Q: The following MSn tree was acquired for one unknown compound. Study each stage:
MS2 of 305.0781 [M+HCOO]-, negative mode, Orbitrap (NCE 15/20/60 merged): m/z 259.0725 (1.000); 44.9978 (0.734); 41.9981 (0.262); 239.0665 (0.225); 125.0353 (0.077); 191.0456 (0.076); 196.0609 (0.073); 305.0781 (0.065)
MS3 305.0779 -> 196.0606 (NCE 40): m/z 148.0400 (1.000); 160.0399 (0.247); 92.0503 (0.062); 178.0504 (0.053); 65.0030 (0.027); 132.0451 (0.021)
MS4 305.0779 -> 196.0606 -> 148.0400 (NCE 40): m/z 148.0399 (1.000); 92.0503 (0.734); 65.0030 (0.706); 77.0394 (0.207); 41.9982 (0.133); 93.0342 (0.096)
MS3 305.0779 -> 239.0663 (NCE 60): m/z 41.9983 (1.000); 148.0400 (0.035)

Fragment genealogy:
C11H14FN2O7- -(C2H4FNO3)-> C9H10NO4- -(CH4O2)-> C8H6NO2-
C11H14FN2O7- -(CH3FO2)-> C10H11N2O5-
1. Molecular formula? C10H13FN2O5
2. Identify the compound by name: Clevudine
3. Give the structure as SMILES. Cc1cn(C2OC(CO)C(O)C2F)c(=O)[nH]c1=O
